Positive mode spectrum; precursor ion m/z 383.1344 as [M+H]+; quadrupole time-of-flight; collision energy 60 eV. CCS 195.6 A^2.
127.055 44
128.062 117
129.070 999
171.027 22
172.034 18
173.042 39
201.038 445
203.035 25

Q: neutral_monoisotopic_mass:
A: 382.1264
Q: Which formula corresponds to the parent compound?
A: C20H19FN4OS
Q: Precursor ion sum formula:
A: C20H20FN4OS+
Q: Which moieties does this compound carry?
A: amide; benzene ring; piperazine; thiophene; pyrimidine; aryl fluoride
Q: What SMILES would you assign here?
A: Cc1cc(C(=O)N2CCN(c3ncc(F)cn3)CC2)sc1-c1ccccc1
